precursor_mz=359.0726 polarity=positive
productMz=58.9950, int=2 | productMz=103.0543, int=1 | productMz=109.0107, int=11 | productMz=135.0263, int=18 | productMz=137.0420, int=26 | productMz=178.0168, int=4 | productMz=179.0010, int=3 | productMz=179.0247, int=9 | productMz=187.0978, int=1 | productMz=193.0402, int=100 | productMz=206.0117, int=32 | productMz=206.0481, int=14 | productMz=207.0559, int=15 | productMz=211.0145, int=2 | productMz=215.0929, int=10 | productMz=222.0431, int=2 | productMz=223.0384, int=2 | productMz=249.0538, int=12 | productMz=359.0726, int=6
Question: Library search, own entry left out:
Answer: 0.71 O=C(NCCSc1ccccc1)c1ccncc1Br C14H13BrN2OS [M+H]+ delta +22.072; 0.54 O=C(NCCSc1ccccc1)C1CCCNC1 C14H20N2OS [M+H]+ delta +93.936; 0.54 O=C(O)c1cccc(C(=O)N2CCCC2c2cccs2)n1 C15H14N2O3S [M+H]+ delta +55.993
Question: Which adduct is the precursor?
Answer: [M+H]+
Question: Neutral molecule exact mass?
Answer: 358.0655
Question: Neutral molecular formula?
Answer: C17H15ClN4OS
Question: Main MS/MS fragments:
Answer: 249.0538 C11H10ClN4O+, 206.0117 C9H5ClN3O+, 137.0420 C8H9S+, 135.0263 C8H7S+, 109.0107 C6H5S+
Question: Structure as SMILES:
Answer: C(CSc1ccccc1)NC(=O)c1cc(-n2cnnc2)ccc1Cl
Question: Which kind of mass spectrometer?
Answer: Orbitrap ID-X
Question: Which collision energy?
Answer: 45% (normalized)
